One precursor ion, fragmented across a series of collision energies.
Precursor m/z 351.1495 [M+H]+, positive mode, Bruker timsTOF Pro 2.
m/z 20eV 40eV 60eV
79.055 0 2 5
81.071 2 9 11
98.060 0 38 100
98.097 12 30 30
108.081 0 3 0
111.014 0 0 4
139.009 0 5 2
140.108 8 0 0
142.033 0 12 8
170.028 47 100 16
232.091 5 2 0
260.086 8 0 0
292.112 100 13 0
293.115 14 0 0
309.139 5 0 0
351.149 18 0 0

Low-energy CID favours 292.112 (C14H18N3O2S+), whereas high-energy CID favours 98.060 (C5H8NO+).
{"formula": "C16H22N4O3S", "smiles": "COCc1nc(C)c(-c2nc(C3(NC(C)=O)CCCCC3)no2)s1"}
